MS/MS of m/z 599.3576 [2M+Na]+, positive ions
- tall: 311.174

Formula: C17H24N2O2
Instrument: Bruker timsTOF Pro 2
Collision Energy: stepped 20/40/60 eV
Ccs: 251.0
